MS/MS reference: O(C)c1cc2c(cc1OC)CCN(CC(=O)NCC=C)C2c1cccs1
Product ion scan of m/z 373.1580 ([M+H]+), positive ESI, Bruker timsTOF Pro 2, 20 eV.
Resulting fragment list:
DOMINANT (over 30%): 259.0793 [C15H15O2S+], 289.1555 [C16H21N2O3+], 373.1585 [C20H25N2O3S+]. INTERMEDIATE (5 to 30%): 115.0871 [C5H11N2O+], 204.1028 [C12H14NO2+], 225.0918, 276.1477 [C15H20N2O3+], 288.1063 [C16H18NO2S+].
Collision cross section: 192.8
